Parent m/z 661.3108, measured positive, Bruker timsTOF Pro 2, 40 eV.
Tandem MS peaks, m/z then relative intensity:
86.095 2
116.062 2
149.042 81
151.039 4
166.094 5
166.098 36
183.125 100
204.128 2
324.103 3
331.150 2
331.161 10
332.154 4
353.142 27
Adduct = [2M+H]+
Neutral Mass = 330.1514
Precursor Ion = C34H45N8O2S2+
Fragments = 183.125 C8H15N4O+, 166.098 C8H12N3O+, 149.042 C9H9S+
Formula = C17H22N4OS
Rdbe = 9
Groups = urea; thioether; benzene ring; pyrazole
Smiles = Cc1[nH]ncc1CCCNC(=O)NC1CCSc2ccccc21
